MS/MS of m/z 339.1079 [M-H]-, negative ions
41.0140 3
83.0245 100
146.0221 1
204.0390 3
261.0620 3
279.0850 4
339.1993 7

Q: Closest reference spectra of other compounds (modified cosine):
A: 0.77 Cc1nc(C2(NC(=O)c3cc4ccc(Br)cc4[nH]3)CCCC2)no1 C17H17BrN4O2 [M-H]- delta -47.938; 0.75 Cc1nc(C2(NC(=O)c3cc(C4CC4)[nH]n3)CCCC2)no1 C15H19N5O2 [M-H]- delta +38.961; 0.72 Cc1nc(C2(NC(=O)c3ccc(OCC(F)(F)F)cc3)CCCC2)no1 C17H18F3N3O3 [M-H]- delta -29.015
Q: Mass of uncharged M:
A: 340.1147
Q: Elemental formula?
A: C15H15F3N4O2
Q: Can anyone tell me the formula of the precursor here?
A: C15H14F3N4O2-
Q: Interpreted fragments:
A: 279.0850 C13H10F3N4-; 83.0245 C3H3N2O-; 41.0140 CHN2-
Q: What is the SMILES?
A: Cc1nc(C2(NC(=O)c3ccc(C(F)(F)F)nc3)CCCC2)no1
Q: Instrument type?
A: Orbitrap ID-X
Q: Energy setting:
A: 30% (normalized)
